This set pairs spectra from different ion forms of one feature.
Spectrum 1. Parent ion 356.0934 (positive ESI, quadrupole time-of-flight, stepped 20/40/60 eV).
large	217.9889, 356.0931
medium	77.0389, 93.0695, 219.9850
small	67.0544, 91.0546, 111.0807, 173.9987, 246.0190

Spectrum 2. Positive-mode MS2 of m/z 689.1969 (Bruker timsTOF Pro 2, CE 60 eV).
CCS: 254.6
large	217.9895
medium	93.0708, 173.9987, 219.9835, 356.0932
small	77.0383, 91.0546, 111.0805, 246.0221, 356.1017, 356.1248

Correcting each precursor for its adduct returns 333.1042 from 356.0934 as [M+Na]+, 333.1038 from 689.1969 as [2M+Na]+.
{"formula": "C17H19NO4S", "fragments": "from the [2M+Na]+ precursor, 356.0932 C17H19NNaO4S+; 219.9835 C11H3NNaOS+; 217.9895 C10H4NO3S+; 173.9987 C7H5NNaOS+; 93.0708 C7H9+", "smiles": "CCOC1CC(OC(=O)c2csc(-c3ccco3)n2)C12CCC2"}
